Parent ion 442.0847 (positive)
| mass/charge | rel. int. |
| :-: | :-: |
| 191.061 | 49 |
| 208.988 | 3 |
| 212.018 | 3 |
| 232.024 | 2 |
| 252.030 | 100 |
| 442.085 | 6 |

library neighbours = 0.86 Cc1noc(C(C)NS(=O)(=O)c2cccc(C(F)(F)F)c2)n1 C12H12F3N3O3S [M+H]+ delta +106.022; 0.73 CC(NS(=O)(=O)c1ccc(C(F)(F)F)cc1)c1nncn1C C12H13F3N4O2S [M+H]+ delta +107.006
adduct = [M+H]+
neutral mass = 441.0770
formula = C19H15F4N3O3S
smiles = O=S(=O)(NCCOc1ccc(-c2ccc(F)cc2)nn1)c1ccccc1C(F)(F)F
instrument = Orbitrap ID-X
collision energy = 20% (normalized)
